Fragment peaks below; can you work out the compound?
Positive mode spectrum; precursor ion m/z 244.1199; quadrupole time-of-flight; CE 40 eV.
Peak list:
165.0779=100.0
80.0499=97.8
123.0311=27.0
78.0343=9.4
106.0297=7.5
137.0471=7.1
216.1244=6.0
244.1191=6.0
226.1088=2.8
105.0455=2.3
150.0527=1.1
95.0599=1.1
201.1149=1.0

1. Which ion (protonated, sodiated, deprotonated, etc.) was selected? [M+H]+
2. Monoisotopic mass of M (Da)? 243.1120
3. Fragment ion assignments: 216.1244 C11H14N5+, 165.0779 C7H9N4O+, 137.0471 C5H5N4O+, 123.0311 C4H3N4O+, 106.0297 C6H4NO+, 80.0499 C5H6N+, 78.0343 C5H4N+
4. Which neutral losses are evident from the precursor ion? CO (carbon monoxide) to 216.1244
5. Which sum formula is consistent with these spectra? C12H13N5O
6. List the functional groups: amide; pyridine
7. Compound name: N-{5H,6H,7H,8H-[1,2,4]triazolo[4,3-a]pyridin-3-yl}pyridine-4-carboxamide
8. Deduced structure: n1nc2n(c1NC(=O)c1ccncc1)CCCC2
